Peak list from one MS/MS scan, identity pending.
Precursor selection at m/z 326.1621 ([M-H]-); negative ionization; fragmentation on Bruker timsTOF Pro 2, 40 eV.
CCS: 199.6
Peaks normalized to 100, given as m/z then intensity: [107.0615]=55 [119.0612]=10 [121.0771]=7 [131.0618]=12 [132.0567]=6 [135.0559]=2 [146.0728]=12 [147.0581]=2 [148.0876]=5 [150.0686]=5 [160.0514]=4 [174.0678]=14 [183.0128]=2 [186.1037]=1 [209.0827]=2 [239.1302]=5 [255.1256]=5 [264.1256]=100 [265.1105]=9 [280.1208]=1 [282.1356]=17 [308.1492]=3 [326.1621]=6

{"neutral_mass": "327.1695", "precursor_ion": "C17H20N5O2-", "fragments": "282.1356 C15H16N5O-, 264.1256 C15H14N5-, 174.0678 C9H8N3O-, 146.0728 C8H8N3-, 107.0615 C6H7N2-", "formula": "C17H21N5O2", "rdbe": "10", "groups": "amide; pyrazole; pyrimidine", "smiles": "Cc1ncc2c(n1)CCN(C(=O)c1n[nH]c3c1CC(C)OC3C)C2"}
